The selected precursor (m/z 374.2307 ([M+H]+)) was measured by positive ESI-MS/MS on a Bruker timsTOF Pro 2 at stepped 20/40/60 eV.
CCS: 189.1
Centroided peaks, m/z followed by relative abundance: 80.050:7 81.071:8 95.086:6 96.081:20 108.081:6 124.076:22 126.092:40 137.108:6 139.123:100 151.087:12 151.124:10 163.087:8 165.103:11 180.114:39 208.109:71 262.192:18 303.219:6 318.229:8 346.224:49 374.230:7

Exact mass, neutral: 373.2226
Calculated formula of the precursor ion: C18H28N7O2+
Q: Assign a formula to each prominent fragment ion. 208.109 C10H14N3O2+; 139.123 C8H15N2+; 126.092 C7H12NO+
m/z 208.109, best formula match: C10H14N3O2+
The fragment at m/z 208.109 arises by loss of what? C8H14N4
Chemical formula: C18H27N7O2
Equivalents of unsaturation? 9
Groups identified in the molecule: amide; piperidine
Elucidated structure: n1(CC(=O)N2CCCC(Cc3nc(C4CCCCCC4)no3)C2)cnnn1
Name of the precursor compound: 1-{3-[(3-cycloheptyl-1,2,4-oxadiazol-5-yl)methyl]piperidin-1-yl}-2-(1H-1,2,3,4-tetrazol-1-yl)ethan-1-one
